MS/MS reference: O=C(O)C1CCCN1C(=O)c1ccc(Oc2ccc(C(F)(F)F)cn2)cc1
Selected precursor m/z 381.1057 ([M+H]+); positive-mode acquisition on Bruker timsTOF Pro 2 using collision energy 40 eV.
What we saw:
{"mass": [266.043,238.049], "relInt": [1.00,0.39], "assignment": ["C13H7F3NO2+","C12H7F3NO+"]}
CCS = 190.7
